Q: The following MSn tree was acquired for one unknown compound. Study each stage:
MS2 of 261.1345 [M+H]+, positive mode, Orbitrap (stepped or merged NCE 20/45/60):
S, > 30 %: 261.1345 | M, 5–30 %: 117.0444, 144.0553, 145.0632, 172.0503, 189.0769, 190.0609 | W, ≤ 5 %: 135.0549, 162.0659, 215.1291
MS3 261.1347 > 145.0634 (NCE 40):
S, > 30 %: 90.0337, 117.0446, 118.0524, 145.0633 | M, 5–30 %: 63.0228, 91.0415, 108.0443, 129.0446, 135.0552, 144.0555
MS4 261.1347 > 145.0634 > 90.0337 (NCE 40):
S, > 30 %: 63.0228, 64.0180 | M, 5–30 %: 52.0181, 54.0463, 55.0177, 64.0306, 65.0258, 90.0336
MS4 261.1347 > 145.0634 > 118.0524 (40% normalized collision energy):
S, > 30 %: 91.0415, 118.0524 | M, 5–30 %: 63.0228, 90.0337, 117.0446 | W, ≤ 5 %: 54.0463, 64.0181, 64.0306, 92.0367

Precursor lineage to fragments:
C13H17N4O2+ -(C5H10NO2)-> C8H7N3+ -(CHN)-> C7H6N2+
Which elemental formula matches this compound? C13H16N4O2
What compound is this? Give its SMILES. CCC(CO)NC(=O)c1ccc2c(N)ncnc2c1
